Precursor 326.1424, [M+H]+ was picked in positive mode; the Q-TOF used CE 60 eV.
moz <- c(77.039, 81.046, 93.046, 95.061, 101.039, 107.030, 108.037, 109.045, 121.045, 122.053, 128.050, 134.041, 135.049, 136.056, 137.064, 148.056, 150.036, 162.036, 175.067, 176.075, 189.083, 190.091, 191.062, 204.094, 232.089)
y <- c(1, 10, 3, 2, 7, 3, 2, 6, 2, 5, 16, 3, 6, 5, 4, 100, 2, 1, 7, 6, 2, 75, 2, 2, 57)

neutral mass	325.1339
precursor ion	C17H17FN5O+
fragments	232.089 C12H11FN3O+, 190.091 C11H11FN2+, 176.075 C10H9FN2+, 175.067 C10H8FN2+, 136.056 C8H7FN+, 135.049 C8H6FN+, 109.045 C7H6F+, 107.030 C7H4F+
diagnostic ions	109.045 = fluorobenzyl
formula	C17H16FN5O
rdbe	12
groups	amide; benzene ring; imidazole; aryl fluoride
smiles	Cc1cnc(C(=O)NCc2ccc(-n3ccnc3C)c(F)c2)cn1
